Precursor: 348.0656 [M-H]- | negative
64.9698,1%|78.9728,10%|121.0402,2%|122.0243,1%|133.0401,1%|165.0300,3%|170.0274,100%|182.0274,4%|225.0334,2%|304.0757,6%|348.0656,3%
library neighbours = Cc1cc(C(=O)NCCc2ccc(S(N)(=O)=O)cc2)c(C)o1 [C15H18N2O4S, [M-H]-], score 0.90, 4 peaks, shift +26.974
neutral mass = 349.0732
candidate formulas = C15H15N3O5S (-1.0 ppm), C10H16ClN7O3S (+1.4 ppm), C16H16NO6P (+3.9 ppm), C12H16FN3O6S (-4.3 ppm), C7H15Cl2F2N9O (-4.6 ppm); 49 CHNOPSFCl formulas within 5 ppm
formula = C15H15N3O5S
fragments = 304.0757 C14H14N3O3S-, 182.0274 C8H8NO2S-, 170.0274 C7H8NO2S-, 78.9728 HNO2S-
rdbe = 10
smiles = NS(=O)(=O)c1ccc(CCNC(=O)c2ccnc(C(=O)O)c2)cc1
instrument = Orbitrap ID-X
collision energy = NCE 30%
